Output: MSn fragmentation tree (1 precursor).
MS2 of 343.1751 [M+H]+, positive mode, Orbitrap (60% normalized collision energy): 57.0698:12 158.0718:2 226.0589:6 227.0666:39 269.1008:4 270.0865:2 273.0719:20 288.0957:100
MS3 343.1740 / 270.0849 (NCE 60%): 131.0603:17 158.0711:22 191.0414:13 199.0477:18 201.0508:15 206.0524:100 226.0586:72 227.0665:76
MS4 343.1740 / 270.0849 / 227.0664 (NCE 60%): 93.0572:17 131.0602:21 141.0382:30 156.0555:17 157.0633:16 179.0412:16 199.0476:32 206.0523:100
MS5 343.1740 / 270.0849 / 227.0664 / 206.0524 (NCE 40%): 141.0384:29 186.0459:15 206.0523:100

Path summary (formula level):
C16H22F3N4O+, minus C4H11N gives C12H11F3N3O+, minus C2H3O gives C10H8F3N3+, minus FH2 gives C10H6F2N3+
State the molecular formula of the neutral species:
C16H21F3N4O
What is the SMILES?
CC(C)CNC(=O)c1cc2nc(C(C)(C)C)cc(C(F)(F)F)n2n1
